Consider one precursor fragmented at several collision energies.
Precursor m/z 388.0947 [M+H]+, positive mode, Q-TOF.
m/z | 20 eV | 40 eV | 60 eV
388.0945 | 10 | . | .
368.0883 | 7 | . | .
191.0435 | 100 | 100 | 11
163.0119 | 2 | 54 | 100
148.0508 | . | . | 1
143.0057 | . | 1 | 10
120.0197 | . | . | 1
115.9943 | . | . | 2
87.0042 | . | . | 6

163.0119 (C5H2F3N2O+) becomes the base peak at high energy, while 191.0435 (C7H6F3N2O+) holds that role at low energy.
Fragments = 191.0435 C7H6F3N2O+; 163.0119 C5H2F3N2O+; 143.0057 C5HF2N2O+
Formula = C16H16F3N3O3S
Smiles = c1cccc2c1S(=O)(=O)CCN(C(=O)c1cnn(CC)c1C(F)(F)F)C2
Name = 4-[1-ethyl-5-(trifluoromethyl)-1H-pyrazole-4-carbonyl]-2,3,4,5-tetrahydro-1lambda6,4-benzothiazepine-1,1-dione
